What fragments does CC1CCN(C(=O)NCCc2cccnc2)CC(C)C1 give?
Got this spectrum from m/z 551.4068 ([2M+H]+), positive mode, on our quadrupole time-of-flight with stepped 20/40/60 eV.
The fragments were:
strong (>30%): 276.2078
medium (5-30%): 171.1497
weak (<5%): 128.1426 149.0727
Collision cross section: 234.8
